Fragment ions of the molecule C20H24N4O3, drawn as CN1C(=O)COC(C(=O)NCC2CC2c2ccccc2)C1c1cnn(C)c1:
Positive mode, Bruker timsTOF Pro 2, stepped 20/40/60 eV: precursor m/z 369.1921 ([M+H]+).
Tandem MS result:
Abundant (over 30%): [196.1089 [C9H14N3O2+],369.1931 [C20H25N4O3+]]
Less abundant (5 to 30%): [91.0548 [C7H7+],95.0610 [C5H7N2+],114.0557 [C5H8NO2+],125.0718 [C6H9N2O+],131.0863 [C10H11+],222.0882 [C10H12N3O3+]]
